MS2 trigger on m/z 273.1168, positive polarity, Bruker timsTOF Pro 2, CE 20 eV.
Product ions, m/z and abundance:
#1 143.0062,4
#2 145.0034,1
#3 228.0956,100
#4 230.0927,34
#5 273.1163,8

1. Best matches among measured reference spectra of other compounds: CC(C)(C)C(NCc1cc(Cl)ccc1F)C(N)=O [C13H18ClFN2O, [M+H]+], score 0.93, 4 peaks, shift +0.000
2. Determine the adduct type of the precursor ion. [M+H]+
3. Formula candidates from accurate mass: C13H18ClFN2O (+1.3 ppm), C10H18F2O6 (+8.7 ppm), C10H16N4O5 (-9.4 ppm); 26 CHNOPSFCl formulas within 10 ppm
4. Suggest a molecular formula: C13H18ClFN2O
5. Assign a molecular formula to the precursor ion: C13H19ClFN2O+
6. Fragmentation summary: 228.0956 C12H16ClFN+; 143.0062 C7H5ClF+
7. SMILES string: CC(C)(C)C(NCc1cc(F)ccc1Cl)C(N)=O
